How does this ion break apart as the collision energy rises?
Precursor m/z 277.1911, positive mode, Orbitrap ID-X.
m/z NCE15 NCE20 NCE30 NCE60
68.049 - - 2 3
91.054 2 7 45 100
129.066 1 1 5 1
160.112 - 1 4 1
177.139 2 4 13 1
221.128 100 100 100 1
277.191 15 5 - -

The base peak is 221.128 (C12H17N2O2+) when the collision energy is low and 91.054 (C7H7+) when it is high.
Question: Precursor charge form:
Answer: [M+H]+
Question: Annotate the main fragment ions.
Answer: 221.128 C12H17N2O2+; 177.139 C11H17N2+; 91.054 C7H7+
Question: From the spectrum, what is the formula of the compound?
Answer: C16H24N2O2
Question: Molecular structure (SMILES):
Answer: CC(C)(C)OC(=O)NC1CCN(Cc2ccccc2)C1
